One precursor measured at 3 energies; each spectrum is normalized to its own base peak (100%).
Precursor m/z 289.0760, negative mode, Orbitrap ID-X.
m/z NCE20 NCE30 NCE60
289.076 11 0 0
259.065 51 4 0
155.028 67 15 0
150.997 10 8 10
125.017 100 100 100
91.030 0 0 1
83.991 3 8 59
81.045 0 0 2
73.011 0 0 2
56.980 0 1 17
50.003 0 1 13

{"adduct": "[M-H]-", "fragments": "259.065 C12H11N4OS-, 155.028 C6H7N2OS-, 150.997 C6H3N2OS-, 125.017 C5H5N2S-, 83.991 C3H2NS-", "formula": "C13H14N4O2S", "smiles": "O=C(NCc1cccnc1)Nc1nc2c(s1)COCC2"}
